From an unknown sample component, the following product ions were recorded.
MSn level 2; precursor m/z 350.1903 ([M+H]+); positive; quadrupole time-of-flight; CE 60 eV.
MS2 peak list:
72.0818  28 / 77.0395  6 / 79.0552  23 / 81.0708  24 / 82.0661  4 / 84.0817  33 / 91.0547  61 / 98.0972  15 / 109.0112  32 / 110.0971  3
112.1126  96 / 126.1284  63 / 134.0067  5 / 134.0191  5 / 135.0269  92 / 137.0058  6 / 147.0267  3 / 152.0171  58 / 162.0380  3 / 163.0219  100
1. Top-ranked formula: C18H27N3O2S
2. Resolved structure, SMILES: CCN1CCCCC1CNC(=O)c1ccccc1SC(C)C(N)=O
